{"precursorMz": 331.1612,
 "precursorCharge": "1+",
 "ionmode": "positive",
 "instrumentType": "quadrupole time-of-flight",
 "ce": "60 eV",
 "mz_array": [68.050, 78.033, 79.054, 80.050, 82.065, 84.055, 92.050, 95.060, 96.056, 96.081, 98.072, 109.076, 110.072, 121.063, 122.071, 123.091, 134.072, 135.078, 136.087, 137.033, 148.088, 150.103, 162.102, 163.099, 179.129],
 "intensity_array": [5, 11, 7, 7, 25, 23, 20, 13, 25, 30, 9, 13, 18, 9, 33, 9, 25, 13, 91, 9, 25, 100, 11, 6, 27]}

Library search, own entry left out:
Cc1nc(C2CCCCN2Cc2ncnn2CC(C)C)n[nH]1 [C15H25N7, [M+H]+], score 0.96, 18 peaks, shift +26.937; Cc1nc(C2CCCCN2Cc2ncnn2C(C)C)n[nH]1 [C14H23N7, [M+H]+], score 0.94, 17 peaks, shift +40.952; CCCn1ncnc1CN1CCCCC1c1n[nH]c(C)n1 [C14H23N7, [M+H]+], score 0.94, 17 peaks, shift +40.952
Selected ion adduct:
[M+H]+
Molecular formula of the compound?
C12H17F3N8
For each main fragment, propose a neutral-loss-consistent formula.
179.129 C9H15N4+; 150.103 C8H12N3+; 136.087 C7H10N3+; 122.071 C6H8N3+; 96.081 C6H10N+
In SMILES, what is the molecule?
Cc1nc(C2CCCCN2Cc2nnnn2CC(F)(F)F)n[nH]1
